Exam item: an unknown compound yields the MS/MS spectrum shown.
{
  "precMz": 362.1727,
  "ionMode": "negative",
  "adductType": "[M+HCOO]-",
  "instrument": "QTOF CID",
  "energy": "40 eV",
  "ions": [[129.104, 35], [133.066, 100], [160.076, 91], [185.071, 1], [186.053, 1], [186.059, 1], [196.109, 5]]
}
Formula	C17H23N3O3
Smiles	o1c(CNC(=O)NCCNC(=O)C(C)C)c(C)c2ccccc12
